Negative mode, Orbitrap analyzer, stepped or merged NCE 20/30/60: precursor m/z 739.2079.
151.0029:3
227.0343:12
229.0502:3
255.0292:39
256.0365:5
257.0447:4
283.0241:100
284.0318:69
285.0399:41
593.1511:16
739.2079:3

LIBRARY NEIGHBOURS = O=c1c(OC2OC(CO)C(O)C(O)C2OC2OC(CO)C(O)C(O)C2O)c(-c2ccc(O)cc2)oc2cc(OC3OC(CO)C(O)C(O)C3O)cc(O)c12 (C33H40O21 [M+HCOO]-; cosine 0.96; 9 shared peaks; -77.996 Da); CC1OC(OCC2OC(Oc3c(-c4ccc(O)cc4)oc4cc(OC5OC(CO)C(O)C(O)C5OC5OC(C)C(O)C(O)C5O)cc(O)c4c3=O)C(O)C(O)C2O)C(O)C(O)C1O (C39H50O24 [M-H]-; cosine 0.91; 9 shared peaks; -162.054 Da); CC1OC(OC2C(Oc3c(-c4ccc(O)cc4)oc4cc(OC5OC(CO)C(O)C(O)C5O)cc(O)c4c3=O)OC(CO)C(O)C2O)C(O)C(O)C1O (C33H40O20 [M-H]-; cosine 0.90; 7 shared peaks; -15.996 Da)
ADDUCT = [M-H]-
NEUTRAL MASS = 740.2164
FORMULA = C33H40O19
FRAGMENTS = 593.1511 C27H29O15-, 285.0399 C15H9O6-, 284.0318 C15H8O6-, 283.0241 C15H7O6-, 255.0292 C14H7O5-
CLASS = Phenylpropanoids and polyketides > Flavonoids
NP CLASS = Shikimates and Phenylpropanoids; Flavonoids; Flavonols
GROUPS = phenol; alcohol; glycoside; benzene ring
SMILES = CC1OC(OCC2OC(Oc3c(-c4ccc(O)cc4)oc4cc(OC5OC(C)C(O)C(O)C5O)cc(O)c4c3=O)C(O)C(O)C2O)C(O)C(O)C1O
NAME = Robinin
REPORTED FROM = Melilotus officinalis, Phaseolus vulgaris, Oxytropis muricata, Melilotus albus and 12 more
